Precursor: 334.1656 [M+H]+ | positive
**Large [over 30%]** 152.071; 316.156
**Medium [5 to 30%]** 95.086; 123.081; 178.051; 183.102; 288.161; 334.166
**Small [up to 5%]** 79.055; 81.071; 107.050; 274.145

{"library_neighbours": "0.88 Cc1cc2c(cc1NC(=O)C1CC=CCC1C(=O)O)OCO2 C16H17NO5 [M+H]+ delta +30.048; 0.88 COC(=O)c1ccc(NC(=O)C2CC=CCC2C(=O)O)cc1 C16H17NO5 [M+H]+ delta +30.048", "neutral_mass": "333.1576", "formula": "C18H23NO5", "groups": "carboxylic acid; amide; benzene ring", "smiles": "O=C(O)CC1(CC(=O)Nc2cccc3c2OCCO3)CCCCC1", "name": "2-(1-{[(2,3-dihydro-1,4-benzodioxin-5-yl)carbamoyl]methyl}cyclohexyl)acetic acid", "instrument": "Bruker timsTOF Pro 2", "collision_energy": "stepped 20/40/60 eV", "ccs": "176.2"}
